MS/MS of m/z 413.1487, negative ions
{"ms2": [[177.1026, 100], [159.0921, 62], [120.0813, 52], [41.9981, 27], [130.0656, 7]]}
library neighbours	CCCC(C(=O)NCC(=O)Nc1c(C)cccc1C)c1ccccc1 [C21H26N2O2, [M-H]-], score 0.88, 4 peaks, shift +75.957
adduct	[M+Cl]-
neutral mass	378.1804
candidate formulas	C14H29F3N2O4S (-1.9 ppm), C14H27ClN6O4 (+2.8 ppm), C20H22N6O2 (-3.0 ppm), C12H24ClFN10O (-3.7 ppm), C17H31O7P (-3.8 ppm); 41 CHNOPSFCl formulas within 5 ppm
formula	C20H22N6O2
fragments	177.1026 C10H13N2O-; 159.0921 C10H11N2-; 120.0813 C8H10N-
groups	amide; urea; benzene ring; pyridine; imidazole
smiles	Cc1cccc(C)c1NC(=O)CNC(=O)NCc1ccnc(-n2ccnc2)c1
instrument	Orbitrap ID-X
collision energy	60% (normalized)
